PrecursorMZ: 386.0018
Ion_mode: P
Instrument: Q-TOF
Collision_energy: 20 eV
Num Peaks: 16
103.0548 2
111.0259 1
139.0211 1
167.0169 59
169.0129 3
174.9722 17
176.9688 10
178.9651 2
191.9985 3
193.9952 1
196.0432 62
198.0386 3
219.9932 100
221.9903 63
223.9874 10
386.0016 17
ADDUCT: [M+H]+
FORMULA: C16H13Cl2NO4S
SMILES: O=C(COc1ccc(Cl)cc1Cl)NC1CS(=O)(=O)c2ccccc21
